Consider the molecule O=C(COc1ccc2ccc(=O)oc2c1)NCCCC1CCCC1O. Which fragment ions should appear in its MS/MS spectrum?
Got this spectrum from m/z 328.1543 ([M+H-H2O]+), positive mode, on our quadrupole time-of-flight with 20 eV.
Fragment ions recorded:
Mass: 328.155 232.061 220.061 203.035 175.040 163.039 109.101 67.055
Abund: 53.6 14.0 100.0 13.7 11.7 15.1 31.1 7.0
label: [C19H22NO4+] [C12H10NO4+] [C11H10NO4+] [C11H7O4+] [C10H7O3+] [C9H7O3+] [C8H13+] [C5H7+]
